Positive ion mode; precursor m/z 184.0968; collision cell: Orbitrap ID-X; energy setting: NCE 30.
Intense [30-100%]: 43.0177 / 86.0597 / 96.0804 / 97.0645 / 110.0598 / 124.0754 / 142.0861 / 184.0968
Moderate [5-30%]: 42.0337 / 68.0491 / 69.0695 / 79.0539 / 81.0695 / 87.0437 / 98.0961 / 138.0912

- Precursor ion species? [M+H]+
- Formulas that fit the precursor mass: C9H13NO3 (-0.1 ppm), C7H15F2NS (+1.1 ppm), C4H14ClN5O (+4.6 ppm)
- What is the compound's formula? C9H13NO3
- Assign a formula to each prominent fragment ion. 142.0861 C7H12NO2+; 138.0912 C8H12NO+; 124.0754 C7H10NO+; 110.0598 C6H8NO+; 98.0961 C6H12N+; 96.0804 C6H10N+; 87.0437 C4H7O2+; 43.0177 C2H3O+
- Loss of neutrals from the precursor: CH2O2 (formic acid (or H2O + CO)) to 138.0912
- Total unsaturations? 4
- What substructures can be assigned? carboxylic acid
- Putative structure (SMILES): Cc1noc(C)c1CC(C)C(=O)O
